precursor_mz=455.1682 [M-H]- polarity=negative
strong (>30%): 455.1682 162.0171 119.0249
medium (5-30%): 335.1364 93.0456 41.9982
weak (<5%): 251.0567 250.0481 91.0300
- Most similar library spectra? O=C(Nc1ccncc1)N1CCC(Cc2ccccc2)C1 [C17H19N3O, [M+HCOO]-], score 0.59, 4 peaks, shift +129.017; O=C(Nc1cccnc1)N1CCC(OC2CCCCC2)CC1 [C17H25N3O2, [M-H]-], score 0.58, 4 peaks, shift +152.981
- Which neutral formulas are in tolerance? C17H20F4N10O (-0.6 ppm), C20H28N2O10 (+2.4 ppm), C24H23F3N4O2 (-4.0 ppm); 119 CHNOPSFCl formulas within 5 ppm
- Give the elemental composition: C24H23F3N4O2
- What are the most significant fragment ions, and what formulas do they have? 162.0171 C6H3F3NO-; 119.0249 C6H3N2O-; 93.0456 C5H5N2-; 41.9982 CNO-
- Assigned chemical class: Benzylpiperidines
- Best-matching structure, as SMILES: c1(C(F)(F)F)ccc(Oc2cccc(CC3CCN(C(=O)Nc4cccnc4)CC3)c2)nc1
- Instrument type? Orbitrap ID-X
- CE: NCE 20/45/60 merged
